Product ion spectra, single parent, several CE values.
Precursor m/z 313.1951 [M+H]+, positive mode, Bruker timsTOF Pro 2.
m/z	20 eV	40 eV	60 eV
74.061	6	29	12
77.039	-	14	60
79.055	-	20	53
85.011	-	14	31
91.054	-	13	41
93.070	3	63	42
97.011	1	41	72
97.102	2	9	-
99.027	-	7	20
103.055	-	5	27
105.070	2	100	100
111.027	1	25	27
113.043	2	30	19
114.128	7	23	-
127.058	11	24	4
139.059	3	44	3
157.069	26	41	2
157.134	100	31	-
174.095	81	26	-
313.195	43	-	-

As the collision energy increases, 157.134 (C8H17N2O+) gives way to 105.070 (C8H9+) as the dominant ion.
1. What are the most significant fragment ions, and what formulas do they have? 174.095 C8H16NOS+, 157.134 C8H17N2O+, 157.069 C8H13OS+, 139.059 C8H11S+, 127.058 C7H11S+, 114.128 C7H16N+, 113.043 C6H9S+, 111.027 C6H7S+
2. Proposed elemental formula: C16H28N2O2S
3. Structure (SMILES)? CCC1(CNC(=O)NC2CCOC3(CCSC3)C2)CCC1
